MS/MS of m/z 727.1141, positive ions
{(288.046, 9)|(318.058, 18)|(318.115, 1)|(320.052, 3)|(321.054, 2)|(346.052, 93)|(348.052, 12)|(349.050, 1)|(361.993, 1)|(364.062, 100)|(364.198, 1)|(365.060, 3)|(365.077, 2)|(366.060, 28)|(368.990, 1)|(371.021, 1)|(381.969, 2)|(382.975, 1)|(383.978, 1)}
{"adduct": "[2M+H]+", "formula": "C14H18ClNO6S", "fragments": "364.062 C14H19ClNO6S+, 288.046 C12H15ClNO3S+", "smiles": "O(C)c1cc(Cl)ccc1S(=O)(=O)NCC1(C(=O)O)CCOCC1", "name": "4-[(4-chloro-2-methoxybenzenesulfonamido)methyl]oxane-4-carboxylic acid", "instrument": "Bruker timsTOF Pro 2", "collision_energy": "20 eV", "ccs": "248.0"}
